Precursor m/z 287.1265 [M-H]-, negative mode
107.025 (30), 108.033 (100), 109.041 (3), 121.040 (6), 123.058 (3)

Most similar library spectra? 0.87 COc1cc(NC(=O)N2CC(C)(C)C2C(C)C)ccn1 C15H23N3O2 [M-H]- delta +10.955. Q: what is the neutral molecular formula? C13H16N6O2. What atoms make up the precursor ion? C13H15N6O2-. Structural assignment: C1CN(C(=O)c2c[nH]nn2)CCN1c1cc(OC)ccn1. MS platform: Bruker timsTOF Pro 2. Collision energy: 60 eV. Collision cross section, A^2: 174.8.
